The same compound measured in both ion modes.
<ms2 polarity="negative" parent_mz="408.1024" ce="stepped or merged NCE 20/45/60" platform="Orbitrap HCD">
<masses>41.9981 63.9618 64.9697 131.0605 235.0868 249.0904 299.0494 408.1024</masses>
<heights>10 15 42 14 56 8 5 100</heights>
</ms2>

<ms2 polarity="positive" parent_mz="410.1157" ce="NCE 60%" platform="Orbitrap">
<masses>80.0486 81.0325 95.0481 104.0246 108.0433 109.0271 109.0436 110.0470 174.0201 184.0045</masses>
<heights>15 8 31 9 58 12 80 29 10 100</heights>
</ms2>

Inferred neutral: 409.1097 from 408.1024 as [M-H]-, 409.1084 from 410.1157 as [M+H]+
Question: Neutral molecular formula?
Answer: C21H19N3O4S
Question: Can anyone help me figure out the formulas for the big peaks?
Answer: from the [M-H]- precursor, 299.0494 C15H11N2O3S-; 235.0868 C15H11N2O-; 64.9697 HO2S-; 63.9618 O2S-
Question: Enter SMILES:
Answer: Cc1ccc(-c2noc(-c3cccc(S(=O)(=O)NCc4ccc(C)o4)c3)n2)cc1
Question: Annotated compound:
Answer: N-[(5-METHYLFURAN-2-YL)METHYL]-3-[3-(4-METHYLPHENYL)-1,2,4-OXADIAZOL-5-YL]BENZENE-1-SULFONAMIDE
